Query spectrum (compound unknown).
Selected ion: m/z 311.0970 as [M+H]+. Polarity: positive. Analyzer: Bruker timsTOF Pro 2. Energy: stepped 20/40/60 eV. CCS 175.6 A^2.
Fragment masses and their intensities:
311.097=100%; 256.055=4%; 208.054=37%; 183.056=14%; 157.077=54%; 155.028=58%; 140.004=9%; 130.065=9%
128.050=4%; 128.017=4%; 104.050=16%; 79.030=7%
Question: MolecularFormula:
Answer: C16H14N4OS
Question: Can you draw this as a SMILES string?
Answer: CCc1csc(NC(=O)c2cnc(-c3ccccc3)nc2)n1
Question: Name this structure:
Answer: N-(4-ethyl-1,3-thiazol-2-yl)-2-phenylpyrimidine-5-carboxamide
